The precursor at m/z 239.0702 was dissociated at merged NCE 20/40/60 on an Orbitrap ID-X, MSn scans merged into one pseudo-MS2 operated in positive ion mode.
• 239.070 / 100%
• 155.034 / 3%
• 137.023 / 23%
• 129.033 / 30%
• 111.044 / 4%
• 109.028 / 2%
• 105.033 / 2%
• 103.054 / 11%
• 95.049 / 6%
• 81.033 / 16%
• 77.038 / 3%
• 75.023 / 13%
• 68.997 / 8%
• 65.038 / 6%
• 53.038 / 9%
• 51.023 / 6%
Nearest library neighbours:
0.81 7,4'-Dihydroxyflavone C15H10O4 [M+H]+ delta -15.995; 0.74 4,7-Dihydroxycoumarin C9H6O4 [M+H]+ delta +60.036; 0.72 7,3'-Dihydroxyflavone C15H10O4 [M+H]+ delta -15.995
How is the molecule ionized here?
[M+H]+
Which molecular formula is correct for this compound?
C15H10O3
MS2 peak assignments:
129.033 C9H5O+, 103.054 C8H7+, 77.038 C6H5+, 75.023 C6H3+
From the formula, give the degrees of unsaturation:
11
Identify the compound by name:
7-Hydroxyflavone
Resolved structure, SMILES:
O=c1cc(-c2ccccc2)oc2cc(O)ccc12
